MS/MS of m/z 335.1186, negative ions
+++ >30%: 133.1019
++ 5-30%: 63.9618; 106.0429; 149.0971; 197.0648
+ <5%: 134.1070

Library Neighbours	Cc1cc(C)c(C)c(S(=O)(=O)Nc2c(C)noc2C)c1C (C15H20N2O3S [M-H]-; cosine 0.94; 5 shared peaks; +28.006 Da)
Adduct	[M-H]-
Neutral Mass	336.1256
Candidate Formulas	C15H20N4O3S (+0.8 ppm), C15H23ClF2N2S (+6.0 ppm), C12H21ClF4N2O2 (+9.2 ppm), C19H22ClFO2 (-10.0 ppm); 65 CHNOPSFCl formulas within 10 ppm
Formula	C15H20N4O3S
Smiles	Cc1[nH]nc(C(N)=O)c1NS(=O)(=O)c1ccc(CC(C)C)cc1
Name	5-methyl-4-[4-(2-methylpropyl)benzenesulfonamido]-1H-pyrazole-3-carboxamide
Instrument	Bruker timsTOF Pro 2
Collision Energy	60 eV
Ccs	178.4
